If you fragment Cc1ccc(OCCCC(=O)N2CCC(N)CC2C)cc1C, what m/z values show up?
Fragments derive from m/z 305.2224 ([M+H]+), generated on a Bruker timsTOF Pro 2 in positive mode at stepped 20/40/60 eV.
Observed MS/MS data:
183.150:100 98.060:41 305.222:35 98.097:26 115.123:14 191.107:12 135.080:11 141.103:7 173.096:6 84.081:5 86.060:4 69.034:4 128.107:4 145.101:4
